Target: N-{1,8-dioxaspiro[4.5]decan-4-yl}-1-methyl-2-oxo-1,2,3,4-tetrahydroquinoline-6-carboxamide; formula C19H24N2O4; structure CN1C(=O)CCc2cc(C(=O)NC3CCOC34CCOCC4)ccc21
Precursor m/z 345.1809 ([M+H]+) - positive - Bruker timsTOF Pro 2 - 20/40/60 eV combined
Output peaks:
Ion m/z = 91.055 115.054 117.058 118.065 132.081 134.097 160.076 163.123 188.071 205.098 345.181
rel_int = 0.03 0.03 0.07 0.18 0.08 0.63 0.09 0.38 1.00 0.10 0.31
label = [C7H7+] [C9H7+] [C8H7N+] [C8H8N+] [C9H10N+] [C9H12N+] [C10H10NO+] [C10H15N2+] [C11H10NO2+] [C11H13N2O2+] [C19H25N2O4+]
Collision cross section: 187.6
